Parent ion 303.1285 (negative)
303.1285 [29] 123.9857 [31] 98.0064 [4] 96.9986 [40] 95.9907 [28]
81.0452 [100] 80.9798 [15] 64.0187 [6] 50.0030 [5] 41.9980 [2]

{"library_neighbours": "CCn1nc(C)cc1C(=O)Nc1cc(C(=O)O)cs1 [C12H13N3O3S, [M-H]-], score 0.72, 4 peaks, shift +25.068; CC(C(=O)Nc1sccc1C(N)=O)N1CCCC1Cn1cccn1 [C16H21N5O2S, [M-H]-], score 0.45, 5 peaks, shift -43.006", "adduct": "[M-H]-", "formula": "C15H20N4OS", "fragments": "123.9857 C5H2NOS-; 98.0064 C4H4NS-; 96.9986 C4H3NS-; 95.9907 C4H2NS-; 81.0452 C4H5N2-; 80.9798 C4HS-; 64.0187 C4H2N-; 50.0030 C3N-", "smiles": "n1(CC2CCN(C(=O)Nc3cccs3)CC2)ccnc1C", "instrument": "Orbitrap ID-X", "collision_energy": "NCE 45"}
